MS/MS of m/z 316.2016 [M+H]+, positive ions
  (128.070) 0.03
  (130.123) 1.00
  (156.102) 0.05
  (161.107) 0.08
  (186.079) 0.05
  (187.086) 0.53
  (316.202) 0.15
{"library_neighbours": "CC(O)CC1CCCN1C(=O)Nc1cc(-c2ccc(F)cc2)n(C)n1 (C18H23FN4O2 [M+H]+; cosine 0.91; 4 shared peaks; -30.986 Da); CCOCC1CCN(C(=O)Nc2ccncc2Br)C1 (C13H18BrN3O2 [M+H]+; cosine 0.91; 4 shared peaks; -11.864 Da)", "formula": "C18H25N3O2", "fragments": "187.086 C11H11N2O+, 161.107 C10H13N2+, 130.123 C7H16NO+", "name": "N-(1-ethyl-1H-indol-3-yl)-2-(2-hydroxyethyl)piperidine-1-carboxamide", "smiles": "CCn1cc(NC(=O)N2CCCCC2CCO)c2ccccc21", "instrument": "Orbitrap ID-X", "collision_energy": "NCE 20%"}
